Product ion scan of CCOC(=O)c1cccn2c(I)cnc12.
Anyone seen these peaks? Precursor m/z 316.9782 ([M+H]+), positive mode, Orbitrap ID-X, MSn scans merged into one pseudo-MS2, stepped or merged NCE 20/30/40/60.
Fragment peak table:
**moderate (5-30%)** 62.0150 / 89.0259 / 134.0475 [C7H6N2O+] / 270.9364 [C8H4IN2O+]
**intense (above 30% of base peak)** 116.0369 [C7H4N2+] / 242.9413 [C7H4IN2+] / 288.9469 [C8H6IN2O2+] / 316.9780 [C10H10IN2O2+]
